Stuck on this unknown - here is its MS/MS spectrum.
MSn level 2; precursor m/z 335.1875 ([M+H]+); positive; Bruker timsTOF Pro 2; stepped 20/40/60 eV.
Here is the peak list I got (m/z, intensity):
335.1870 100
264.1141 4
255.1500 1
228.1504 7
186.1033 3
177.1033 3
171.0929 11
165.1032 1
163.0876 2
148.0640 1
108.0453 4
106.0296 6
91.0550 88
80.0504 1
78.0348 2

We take [M+H]+, so the intact neutral weighs 335.1875 - 1.0073 = 334.1802 Da.
Considering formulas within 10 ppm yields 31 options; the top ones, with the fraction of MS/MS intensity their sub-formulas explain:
C17H23FN4O2 -0.8 ppm, 97%
C20H22N4O +2.6 ppm, 100%
C10H20F2N10O +3.8 ppm, 100%
Tied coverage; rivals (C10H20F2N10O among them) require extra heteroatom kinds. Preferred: C20H22N4O, +2.6 ppm, RDBE 12.
With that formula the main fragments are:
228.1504 C14H18N3+, loss of C6H5NO
171.0929 C11H11N2+, loss of C9H12N2O
108.0453 C6H6NO+, loss of C14H17N3
106.0296 C6H4NO+, loss of C14H19N3
91.0550 C7H7+, loss of C13H16N4O; benzyl/tropylium
Assign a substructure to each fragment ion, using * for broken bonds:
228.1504 *N(Cc1cnn(Cc2ccccc2)c1)C(C)C
171.0929 *Cc1cnn(Cc2ccccc2)c1
108.0453 *C(=O)c1cccnc1
106.0296 *C(=O)c1cccnc1
Answer: N-[(1-benzyl-1H-pyrazol-4-yl)methyl]-N-(propan-2-yl)pyridine-3-carboxamide; C20H22N4O; CC(C)N(Cc1cnn(Cc2ccccc2)c1)C(=O)c1cccnc1
